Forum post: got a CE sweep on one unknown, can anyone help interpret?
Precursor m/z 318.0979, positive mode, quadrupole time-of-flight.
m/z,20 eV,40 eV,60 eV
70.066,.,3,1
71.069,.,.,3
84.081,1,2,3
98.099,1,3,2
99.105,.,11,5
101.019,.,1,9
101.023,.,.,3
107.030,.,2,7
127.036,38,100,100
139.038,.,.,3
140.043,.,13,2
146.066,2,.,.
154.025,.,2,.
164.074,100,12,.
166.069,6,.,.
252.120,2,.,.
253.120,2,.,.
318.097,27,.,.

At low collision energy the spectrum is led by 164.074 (C6H14NO2S+); at high energy, 127.036 (C7H5F2+) takes over.
{"adduct": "[M+H]+", "fragments": "164.074 C6H14NO2S+, 127.036 C7H5F2+, 99.105 C6H13N+", "formula": "C14H17F2NO3S", "smiles": "CC1(C)CN(C(=O)Cc2cc(F)ccc2F)CCS1(=O)=O"}
